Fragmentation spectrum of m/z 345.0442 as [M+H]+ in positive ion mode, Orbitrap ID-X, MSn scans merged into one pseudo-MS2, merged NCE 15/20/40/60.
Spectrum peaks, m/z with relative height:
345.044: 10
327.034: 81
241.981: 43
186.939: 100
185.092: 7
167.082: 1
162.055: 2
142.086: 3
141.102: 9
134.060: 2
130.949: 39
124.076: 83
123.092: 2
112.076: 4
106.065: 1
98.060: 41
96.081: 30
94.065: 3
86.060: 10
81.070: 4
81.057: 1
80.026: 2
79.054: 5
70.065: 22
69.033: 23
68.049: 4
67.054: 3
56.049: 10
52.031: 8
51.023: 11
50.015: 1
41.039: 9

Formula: C13H17BrN2O4
Smiles: Cc1cc(C(=O)NCC(O)CN2CCCC2=O)oc1Br
